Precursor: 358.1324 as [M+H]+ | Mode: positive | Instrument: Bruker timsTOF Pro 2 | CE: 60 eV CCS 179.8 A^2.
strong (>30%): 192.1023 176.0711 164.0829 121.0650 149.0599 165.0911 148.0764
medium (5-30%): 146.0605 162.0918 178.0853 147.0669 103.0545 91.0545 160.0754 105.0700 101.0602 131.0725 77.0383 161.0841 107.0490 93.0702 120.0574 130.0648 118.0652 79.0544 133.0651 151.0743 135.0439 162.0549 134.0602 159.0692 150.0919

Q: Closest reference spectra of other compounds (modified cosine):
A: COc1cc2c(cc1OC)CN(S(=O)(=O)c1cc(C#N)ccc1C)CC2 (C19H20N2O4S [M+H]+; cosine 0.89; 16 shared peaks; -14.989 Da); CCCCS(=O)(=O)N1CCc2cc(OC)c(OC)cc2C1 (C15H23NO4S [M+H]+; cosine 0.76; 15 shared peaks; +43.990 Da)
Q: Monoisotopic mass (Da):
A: 357.1246
Q: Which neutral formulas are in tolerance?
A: C16H21ClFN3O3 (-1.2 ppm), C16H23NO6S (+1.4 ppm), C18H20N3O3P (+2.5 ppm), C17H16F5N3 (-3.7 ppm); 72 CHNOPSFCl formulas within 10 ppm
Q: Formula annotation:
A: C16H23NO6S
Q: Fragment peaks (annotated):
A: 192.1023 C11H14NO2+, 176.0711 C10H10NO2+, 165.0911 C10H13O2+, 164.0829 C10H12O2+, 149.0599 C9H9O2+, 148.0764 C9H10NO+, 146.0605 C9H8NO+, 121.0650 C8H9O+
Q: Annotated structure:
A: COc1cc2c(cc1OC)CN(S(=O)(=O)CCCOC(C)=O)CC2
